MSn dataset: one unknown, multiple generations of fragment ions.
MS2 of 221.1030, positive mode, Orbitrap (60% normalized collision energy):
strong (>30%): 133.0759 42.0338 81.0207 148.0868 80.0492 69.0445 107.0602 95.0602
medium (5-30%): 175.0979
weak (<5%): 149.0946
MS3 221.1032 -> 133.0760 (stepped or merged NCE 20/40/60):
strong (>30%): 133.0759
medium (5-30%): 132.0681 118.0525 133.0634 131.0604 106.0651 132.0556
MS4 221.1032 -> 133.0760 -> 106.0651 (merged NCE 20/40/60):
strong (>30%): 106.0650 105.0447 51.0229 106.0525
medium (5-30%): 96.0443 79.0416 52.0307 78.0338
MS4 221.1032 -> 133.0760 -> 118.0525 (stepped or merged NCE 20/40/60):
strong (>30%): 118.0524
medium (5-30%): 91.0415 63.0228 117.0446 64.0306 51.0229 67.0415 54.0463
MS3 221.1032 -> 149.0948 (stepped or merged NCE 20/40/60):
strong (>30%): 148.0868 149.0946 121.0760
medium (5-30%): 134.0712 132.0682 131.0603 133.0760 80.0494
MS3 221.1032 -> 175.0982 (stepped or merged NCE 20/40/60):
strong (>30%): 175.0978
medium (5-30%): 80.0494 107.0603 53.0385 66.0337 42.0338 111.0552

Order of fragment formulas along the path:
C10H13N4O2+ -(CH2O2)-> C9H11N4+
What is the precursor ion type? [M+H]+. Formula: C10H12N4O2. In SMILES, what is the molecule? Cc1cnn(-c2c(C(=O)O)c(C)nn2C)c1.
